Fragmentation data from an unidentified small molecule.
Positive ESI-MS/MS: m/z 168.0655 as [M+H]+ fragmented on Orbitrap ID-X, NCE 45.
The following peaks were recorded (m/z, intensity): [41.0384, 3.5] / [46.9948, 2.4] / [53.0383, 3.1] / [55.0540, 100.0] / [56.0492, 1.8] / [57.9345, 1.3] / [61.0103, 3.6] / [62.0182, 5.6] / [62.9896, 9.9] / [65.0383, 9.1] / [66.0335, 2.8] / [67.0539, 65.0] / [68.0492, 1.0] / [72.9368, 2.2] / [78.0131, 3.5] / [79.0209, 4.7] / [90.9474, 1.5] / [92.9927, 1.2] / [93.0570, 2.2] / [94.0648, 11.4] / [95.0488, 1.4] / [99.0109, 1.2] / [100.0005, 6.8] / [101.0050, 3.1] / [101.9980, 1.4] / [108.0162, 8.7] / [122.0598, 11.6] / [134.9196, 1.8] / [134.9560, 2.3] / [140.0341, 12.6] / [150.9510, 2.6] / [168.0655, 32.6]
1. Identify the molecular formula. C8H9NO3
2. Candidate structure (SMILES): O=C(O)c1coc(C2CCC2)n1
